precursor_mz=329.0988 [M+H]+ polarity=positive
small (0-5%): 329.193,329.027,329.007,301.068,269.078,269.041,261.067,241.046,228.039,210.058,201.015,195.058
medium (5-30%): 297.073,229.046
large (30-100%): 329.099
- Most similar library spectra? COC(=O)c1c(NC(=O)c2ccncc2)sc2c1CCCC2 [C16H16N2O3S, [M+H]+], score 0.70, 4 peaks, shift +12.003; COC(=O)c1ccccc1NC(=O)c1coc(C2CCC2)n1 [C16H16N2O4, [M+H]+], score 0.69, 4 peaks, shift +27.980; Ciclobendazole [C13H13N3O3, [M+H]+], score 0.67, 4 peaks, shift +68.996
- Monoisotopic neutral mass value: 328.0915
- Empirical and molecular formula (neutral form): C14H20N2O3S2
- Top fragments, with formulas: 297.073 C13H17N2O2S2+, 269.041 C11H13N2O2S2+, 241.046 C10H13N2OS2+, 229.046 C9H13N2OS2+
- Sum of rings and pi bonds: 6
- Propose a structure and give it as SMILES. COC(=O)C(CC)Sc1nc2c(c(=O)n1CC)SC(C)C2
- Instrument: Orbitrap ID-X
- Which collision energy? 20% (normalized)
